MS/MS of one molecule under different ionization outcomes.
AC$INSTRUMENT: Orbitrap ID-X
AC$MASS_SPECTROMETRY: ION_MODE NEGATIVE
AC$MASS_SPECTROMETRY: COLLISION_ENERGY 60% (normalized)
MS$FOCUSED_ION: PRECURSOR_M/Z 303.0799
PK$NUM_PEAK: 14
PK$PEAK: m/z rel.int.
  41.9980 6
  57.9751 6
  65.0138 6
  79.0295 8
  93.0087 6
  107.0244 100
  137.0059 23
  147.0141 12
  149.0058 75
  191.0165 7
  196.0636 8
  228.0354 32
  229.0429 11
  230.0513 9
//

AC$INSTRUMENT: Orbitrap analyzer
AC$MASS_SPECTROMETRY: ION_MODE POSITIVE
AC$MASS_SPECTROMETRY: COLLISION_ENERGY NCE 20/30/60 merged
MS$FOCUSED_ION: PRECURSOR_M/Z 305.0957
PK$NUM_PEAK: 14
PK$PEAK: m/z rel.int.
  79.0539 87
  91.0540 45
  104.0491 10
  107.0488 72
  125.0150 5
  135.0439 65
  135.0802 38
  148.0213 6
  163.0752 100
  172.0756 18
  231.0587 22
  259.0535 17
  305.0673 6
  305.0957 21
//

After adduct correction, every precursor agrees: 304.0872 from 303.0799 as [M-H]-, 304.0884 from 305.0957 as [M+H]+.
Formula	C15H16N2O3S
Fragments	from the [M-H]- precursor, 229.0429 C12H9N2OS-; 228.0354 C12H8N2OS-; 149.0058 C8H5OS-; 137.0059 C7H5OS-; 107.0244 C5H3N2O-
Smiles	CCOC(=O)C(Sc1nc(=O)cc(C)[nH]1)c1ccccc1
Name	ETHYL 2-[(4-HYDROXY-6-METHYLPYRIMIDIN-2-YL)SULFANYL]-2-PHENYLACETATE
